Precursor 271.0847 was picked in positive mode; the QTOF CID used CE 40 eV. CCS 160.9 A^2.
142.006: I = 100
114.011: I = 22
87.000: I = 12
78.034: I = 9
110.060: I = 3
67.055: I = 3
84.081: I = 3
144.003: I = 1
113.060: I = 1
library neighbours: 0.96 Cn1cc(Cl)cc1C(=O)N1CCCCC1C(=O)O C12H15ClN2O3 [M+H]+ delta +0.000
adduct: [M+H]+
formula: C12H15ClN2O3
diagnostic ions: 84.081 = tetrahydropyridinium (piperidine type)
groups: carboxylic acid; amide; piperidine; aryl chloride
smiles: Cn1cc(Cl)cc1C(=O)N1CCC(C(=O)O)CC1
